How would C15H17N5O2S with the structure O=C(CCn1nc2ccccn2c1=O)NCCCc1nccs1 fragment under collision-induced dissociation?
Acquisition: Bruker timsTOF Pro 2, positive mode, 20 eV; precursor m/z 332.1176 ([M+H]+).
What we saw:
(126.038, 250) [C6H8NS+]
(136.051, 173) [C6H6N3O+]
(148.051, 21) [C7H6N3O+]
(179.065, 66) [C9H11N2S+]
(190.062, 864) [C9H8N3O2+]
(197.075, 291) [C9H13N2OS+]
(332.118, 999) [C15H18N5O2S+]
CCS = 171.0
